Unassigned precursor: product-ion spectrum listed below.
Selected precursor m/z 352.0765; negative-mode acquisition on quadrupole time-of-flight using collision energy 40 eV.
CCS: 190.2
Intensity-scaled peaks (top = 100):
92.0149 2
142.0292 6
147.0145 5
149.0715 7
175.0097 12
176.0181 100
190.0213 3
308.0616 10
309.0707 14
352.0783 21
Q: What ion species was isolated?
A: [M-H]-
Q: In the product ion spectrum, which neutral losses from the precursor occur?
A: CHNO (isocyanic acid) to 309.0707
Q: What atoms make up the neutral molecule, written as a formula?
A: C18H15N3O3S
Q: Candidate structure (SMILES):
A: NC(=O)Cc1ccc(NC(=O)c2ccc(-c3cccs3)[nH]c2=O)cc1
